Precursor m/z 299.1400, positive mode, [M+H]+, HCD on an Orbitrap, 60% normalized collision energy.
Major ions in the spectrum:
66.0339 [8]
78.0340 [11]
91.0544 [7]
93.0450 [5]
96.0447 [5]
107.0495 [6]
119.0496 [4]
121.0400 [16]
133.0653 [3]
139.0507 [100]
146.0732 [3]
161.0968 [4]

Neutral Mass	298.1317
Precursor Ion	C17H19N2O3+
Fragments	139.0507 C6H7N2O2+, 121.0400 C6H5N2O+, 78.0340 C5H4N+
Diagnostic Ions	91.0544 = benzyl/tropylium
Formula	C17H18N2O3
Rdbe	10
Groups	amide; benzene ring; pyridine
Smiles	CC1(C)CC(NC(=O)c2cc[nH]c(=O)c2)c2ccccc2O1
